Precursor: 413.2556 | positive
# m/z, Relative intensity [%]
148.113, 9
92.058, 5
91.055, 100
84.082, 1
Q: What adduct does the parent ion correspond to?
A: [M+H]+
Q: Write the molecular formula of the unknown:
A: C23H32N4O3
Q: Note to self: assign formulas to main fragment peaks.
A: 148.113 C10H14N+, 91.055 C7H7+
Q: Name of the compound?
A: 2-[benzyl(methyl)amino]-1-{2-[5-(oxan-4-yl)-1,3,4-oxadiazol-2-yl]piperidin-1-yl}propan-1-one
Q: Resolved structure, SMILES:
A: CC(C(=O)N1CCCCC1c1nnc(C2CCOCC2)o1)N(C)Cc1ccccc1
Q: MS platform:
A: Bruker timsTOF Pro 2
Q: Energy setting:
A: 60 eV
Q: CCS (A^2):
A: 203.8
